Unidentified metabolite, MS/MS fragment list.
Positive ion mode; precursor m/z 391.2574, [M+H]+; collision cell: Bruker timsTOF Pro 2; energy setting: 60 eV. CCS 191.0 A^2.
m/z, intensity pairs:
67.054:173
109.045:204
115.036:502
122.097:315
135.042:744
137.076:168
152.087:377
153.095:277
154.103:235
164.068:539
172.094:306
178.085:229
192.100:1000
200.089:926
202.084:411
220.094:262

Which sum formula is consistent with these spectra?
C20H33F3N2O2
Structural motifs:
urea; piperidine; trifluoromethyl
Candidate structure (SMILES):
CC(C)(C)OC1CC(CCNC(=O)N2CCC(C(F)(F)F)C3(CCC3)C2)C1
